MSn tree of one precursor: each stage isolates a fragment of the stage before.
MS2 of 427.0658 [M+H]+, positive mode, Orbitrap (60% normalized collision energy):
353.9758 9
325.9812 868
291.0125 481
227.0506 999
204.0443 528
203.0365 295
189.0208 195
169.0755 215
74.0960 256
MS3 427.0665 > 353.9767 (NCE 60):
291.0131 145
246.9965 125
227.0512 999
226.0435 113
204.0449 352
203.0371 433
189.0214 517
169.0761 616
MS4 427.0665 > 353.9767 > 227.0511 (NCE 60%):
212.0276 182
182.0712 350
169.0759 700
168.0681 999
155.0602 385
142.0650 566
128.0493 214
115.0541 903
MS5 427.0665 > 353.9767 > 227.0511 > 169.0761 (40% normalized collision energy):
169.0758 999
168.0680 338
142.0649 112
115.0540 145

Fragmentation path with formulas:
C17H20ClN4O3S2+ -(C4H11N)-> C13H9ClN3O3S2+ -(CClO3S)-> C12H9N3S+
- Best-fit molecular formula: C17H19ClN4O3S2
- Enter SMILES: CCN(CC)C(=O)CSc1ncc2c(n1)-c1cc(Cl)ccc1N(C)S2(=O)=O
